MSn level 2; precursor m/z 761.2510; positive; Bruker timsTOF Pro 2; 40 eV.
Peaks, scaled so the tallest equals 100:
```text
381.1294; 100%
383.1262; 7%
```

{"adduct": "[2M+H]+", "formula": "C18H19ClF2N4O"}
